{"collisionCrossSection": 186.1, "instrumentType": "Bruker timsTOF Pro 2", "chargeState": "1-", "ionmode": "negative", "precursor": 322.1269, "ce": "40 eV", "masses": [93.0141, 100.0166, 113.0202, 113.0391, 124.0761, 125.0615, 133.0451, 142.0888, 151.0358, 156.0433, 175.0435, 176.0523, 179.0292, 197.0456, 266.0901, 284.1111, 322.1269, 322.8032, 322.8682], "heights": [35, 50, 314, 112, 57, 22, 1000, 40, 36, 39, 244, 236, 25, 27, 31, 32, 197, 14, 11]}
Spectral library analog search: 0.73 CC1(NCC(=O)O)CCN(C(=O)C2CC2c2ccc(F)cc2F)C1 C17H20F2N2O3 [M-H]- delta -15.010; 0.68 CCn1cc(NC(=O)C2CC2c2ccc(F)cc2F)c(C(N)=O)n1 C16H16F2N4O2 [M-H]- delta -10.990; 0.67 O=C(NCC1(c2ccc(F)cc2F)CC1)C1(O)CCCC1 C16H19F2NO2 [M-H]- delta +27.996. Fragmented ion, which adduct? [M-H]-. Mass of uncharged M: 323.1333. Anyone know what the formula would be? C17H19F2NO3. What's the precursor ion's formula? C17H18F2NO3-. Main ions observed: 175.0435 C10H6FNO-; 133.0451 C9H6F-; 124.0761 C7H10NO-; 113.0391 C9H5-; 113.0202 C6H3F2-. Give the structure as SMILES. C1CC(NC(=O)C2CC2c2cccc(F)c2F)CCC1C(=O)O.
